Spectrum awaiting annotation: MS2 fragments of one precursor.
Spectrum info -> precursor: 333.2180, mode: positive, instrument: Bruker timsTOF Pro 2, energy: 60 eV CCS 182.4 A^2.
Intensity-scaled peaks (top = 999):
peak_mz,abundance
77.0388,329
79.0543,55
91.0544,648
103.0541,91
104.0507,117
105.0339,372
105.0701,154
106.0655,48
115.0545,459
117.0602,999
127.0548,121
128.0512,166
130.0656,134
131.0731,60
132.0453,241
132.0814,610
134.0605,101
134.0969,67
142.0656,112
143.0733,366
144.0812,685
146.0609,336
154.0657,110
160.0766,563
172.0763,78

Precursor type [M+H]+; M(neutral) = 333.2180 - 1.0073 = 332.2107 Da.
10 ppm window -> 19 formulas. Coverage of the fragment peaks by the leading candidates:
C19H28N2O3 +2.2 ppm, 80%
C17H25FN6 -5.3 ppm, 58%
C12H25FN8O2 +6.8 ppm, 29%
C14H26F2N6O -8.7 ppm, 29%
C24H28O -9.9 ppm, 32%
Fragment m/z 160.0766 (C10H10NO+) is derivable from C19H28N2O3 only; C17H25FN6 lacks the atoms for it.
Chosen: C19H28N2O3. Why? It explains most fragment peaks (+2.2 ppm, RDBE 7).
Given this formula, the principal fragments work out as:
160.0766 C10H10NO+, loss of C9H19NO2
144.0812 C10H10N+, loss of C9H19NO3
143.0733 C10H9N+, loss of C9H20NO3
132.0814 C9H10N+, loss of C10H19NO3
115.0545 C9H7+, loss of C10H22N2O3
105.0339 C7H5O+, loss of C12H24N2O2; benzoyl
91.0544 C7H7+, loss of C12H22N2O3
Pretty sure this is O=C(NC(CCO)C1CCCC1)c1ccccc1N1CCOCC1 - formula checks out as C19H28N2O3.
